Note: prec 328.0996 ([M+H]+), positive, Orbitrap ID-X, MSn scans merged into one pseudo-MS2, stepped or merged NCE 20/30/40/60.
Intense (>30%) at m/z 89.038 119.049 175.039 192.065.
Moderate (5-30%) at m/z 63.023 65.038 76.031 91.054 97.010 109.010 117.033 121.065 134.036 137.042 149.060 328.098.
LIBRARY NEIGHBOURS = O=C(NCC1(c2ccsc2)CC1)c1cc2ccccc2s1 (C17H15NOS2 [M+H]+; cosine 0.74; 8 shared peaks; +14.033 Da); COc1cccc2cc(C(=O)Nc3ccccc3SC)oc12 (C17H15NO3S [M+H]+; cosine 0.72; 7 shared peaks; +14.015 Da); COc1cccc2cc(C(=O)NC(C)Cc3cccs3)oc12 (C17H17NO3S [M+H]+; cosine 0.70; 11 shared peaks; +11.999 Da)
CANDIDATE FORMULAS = C16H19F2NS2 (-1.1 ppm), C18H17NO3S (-1.8 ppm), C16H11F2N5O (-2.6 ppm), C18H15ClFN3 (-4.7 ppm), C12H23Cl2N3OS (-4.8 ppm); 33 CHNOPSFCl formulas within 5 ppm
FORMULA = C18H17NO3S
RDBE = 11
SMILES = COc1cccc2cc(C(=O)NCC3(c4ccsc4)CC3)oc12
